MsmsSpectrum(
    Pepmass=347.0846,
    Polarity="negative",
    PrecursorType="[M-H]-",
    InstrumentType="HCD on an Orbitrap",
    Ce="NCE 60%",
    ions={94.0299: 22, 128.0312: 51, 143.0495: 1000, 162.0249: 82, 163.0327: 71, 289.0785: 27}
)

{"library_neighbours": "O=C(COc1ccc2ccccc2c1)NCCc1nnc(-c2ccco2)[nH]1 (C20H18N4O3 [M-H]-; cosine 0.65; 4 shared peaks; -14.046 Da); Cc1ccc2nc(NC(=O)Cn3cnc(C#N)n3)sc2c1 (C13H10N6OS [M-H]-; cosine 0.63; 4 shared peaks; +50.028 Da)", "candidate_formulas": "C11H16N4O9 (+0.4 ppm), C9H16ClF3N6O3 (-1.6 ppm), C20H16N2O2S (-3.9 ppm); 59 CHNOPSFCl formulas within 5 ppm", "formula": "C20H16N2O2S", "fragments": "163.0327 C8H7N2S-, 162.0249 C8H6N2S-, 143.0495 C10H7O-", "smiles": "Cc1ccc2nc(NC(=O)COc3cccc4ccccc34)sc2c1"}
